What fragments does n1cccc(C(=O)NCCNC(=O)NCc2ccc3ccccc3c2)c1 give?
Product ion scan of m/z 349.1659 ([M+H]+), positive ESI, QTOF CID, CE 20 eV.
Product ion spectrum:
m/z        Intensity  label
--------------------------------
141.070    999        C11H9+
166.098    737        C8H12N3O+
149.072    577        C8H9N2O+
192.077    296        C9H10N3O2+
349.166    206        C20H21N4O2+
106.029    116        C6H4NO+
158.097    37         C11H12N+
